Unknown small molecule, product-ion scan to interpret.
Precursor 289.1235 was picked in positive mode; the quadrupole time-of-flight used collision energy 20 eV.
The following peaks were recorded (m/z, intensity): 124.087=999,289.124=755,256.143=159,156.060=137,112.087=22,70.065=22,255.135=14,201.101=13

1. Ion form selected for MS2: [M+H]+
2. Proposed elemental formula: C13H16N6S
3. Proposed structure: CCc1nnc(CSc2nnc(C)c(C)c2C#N)n1C
